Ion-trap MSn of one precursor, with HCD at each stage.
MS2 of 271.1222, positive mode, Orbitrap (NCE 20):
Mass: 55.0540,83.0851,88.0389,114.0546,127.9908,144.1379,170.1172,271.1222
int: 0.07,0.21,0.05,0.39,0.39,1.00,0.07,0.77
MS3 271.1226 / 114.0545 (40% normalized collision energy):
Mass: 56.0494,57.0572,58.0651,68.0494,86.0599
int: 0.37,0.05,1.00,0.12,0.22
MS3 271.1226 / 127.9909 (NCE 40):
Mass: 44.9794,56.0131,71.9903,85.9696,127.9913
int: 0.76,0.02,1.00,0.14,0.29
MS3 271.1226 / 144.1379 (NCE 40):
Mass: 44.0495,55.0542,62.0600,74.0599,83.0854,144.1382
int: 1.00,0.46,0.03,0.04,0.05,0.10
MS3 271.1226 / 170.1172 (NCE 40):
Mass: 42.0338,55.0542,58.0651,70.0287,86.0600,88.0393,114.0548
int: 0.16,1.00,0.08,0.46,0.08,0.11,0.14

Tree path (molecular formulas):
C11H19N4O2S+, minus C6H11N3S gives C5H8NO2+
C11H19N4O2S+, minus C8H17NO gives C3H2N3OS+
C11H19N4O2S+, minus C3HN3OS gives C8H18NO+
C11H19N4O2S+, minus C2H3N3S gives C9H16NO2+
State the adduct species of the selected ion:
[M+H]+
What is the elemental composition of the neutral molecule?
C11H18N4O2S
Inferred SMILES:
C(C(C)C)C1COCCN1C(=O)Nc1cnns1
